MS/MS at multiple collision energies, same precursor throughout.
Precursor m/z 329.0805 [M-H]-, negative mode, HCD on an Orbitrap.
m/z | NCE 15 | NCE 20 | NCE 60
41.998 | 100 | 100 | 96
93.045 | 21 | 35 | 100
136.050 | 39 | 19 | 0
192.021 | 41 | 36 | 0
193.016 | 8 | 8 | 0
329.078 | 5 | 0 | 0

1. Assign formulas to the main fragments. 41.998 CNO-
2. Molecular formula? C16H15ClN4O2
3. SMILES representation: O=C(Nc1cccnc1)NC1CC(=O)N(c2ccc(Cl)cc2)C1
